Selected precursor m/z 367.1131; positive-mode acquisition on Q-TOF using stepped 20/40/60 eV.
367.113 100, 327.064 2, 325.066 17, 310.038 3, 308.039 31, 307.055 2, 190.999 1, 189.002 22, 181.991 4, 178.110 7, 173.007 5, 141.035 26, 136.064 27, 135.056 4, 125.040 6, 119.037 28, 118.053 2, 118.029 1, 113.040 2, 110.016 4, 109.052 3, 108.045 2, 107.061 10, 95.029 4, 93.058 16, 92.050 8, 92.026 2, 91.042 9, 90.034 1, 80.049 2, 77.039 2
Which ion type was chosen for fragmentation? [M+H]+. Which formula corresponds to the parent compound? C17H19FN2O4S. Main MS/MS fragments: 308.039 C14H11FNO4S+, 136.064 C7H8N2O+, 119.037 C7H5NO+. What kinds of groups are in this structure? amide; methoxy; aniline nitrogen; sulfonamide; benzene ring; aryl fluoride. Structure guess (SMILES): COc1ccc(S(=O)(=O)Nc2ccc(C(=O)NC(C)C)cc2)c(F)c1.
